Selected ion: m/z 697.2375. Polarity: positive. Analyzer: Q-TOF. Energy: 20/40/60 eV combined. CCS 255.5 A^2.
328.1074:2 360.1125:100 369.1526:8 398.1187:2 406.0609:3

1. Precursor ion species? [2M+Na]+
2. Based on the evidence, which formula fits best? C16H17F2N3O3
3. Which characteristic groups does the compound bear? ester; amide; benzene ring; pyrazole; aryl fluoride
4. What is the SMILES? CCOC(=O)C(C)N(C)C(=O)c1cnn(-c2ccc(F)cc2F)c1
